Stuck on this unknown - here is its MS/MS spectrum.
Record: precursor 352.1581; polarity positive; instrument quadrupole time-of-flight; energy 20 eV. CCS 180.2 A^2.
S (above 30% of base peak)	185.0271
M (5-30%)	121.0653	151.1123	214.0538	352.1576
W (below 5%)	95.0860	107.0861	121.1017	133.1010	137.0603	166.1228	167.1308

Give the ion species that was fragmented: [M+H]+. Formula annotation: C18H25NO4S. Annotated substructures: methoxy; sulfonamide; benzene ring. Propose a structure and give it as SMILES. COc1ccc(S(=O)(=O)N2CC3(CCOCC3)C2C2CC2)c(C)c1.
